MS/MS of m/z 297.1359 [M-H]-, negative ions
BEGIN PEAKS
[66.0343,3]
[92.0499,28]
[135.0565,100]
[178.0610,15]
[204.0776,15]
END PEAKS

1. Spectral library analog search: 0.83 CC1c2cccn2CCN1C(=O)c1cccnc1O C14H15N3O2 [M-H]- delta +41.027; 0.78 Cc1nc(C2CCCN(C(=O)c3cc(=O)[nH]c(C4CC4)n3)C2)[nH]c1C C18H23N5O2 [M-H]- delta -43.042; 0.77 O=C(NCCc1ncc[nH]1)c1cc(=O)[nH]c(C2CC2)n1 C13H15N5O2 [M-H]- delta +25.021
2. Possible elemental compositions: C16H18N4O2 (+0.7 ppm), C13H22ClF3N2 (+2.7 ppm), C13H19FN4O3 (-3.2 ppm); 29 CHNOPSFCl formulas within 10 ppm
3. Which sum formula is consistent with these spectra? C16H18N4O2
4. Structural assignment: O=c1cc(C(=O)NC(C)Cc2ccncc2)nc(C2CC2)[nH]1
5. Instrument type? Bruker timsTOF Pro 2
6. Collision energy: 40 eV
7. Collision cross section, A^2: 180.0
